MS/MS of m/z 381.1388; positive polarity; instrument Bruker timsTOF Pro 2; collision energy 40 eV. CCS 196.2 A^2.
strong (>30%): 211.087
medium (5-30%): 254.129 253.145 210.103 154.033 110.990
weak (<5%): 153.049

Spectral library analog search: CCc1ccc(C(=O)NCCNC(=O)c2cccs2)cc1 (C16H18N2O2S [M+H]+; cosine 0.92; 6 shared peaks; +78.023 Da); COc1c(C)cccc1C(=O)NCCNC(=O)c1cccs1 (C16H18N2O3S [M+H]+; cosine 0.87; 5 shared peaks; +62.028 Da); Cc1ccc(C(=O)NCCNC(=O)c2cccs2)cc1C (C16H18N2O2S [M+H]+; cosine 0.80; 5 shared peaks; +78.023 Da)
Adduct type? [M+H]+
Determine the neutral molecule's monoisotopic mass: 380.1307
Possible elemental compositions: C12H28Cl2FN4O2P (+1.1 ppm), C20H20N4O2S (+2.2 ppm), C19H25ClN2O2S (-2.6 ppm), C16H26Cl2F4O (+4.8 ppm), C11H26ClFN4O5S (+4.9 ppm); 132 CHNOPSFCl formulas within 10 ppm
Provide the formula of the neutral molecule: C20H20N4O2S
What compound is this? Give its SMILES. O=C(NCCNC(=O)c1cc(C2CC2)nn1-c1ccccc1)c1cccs1
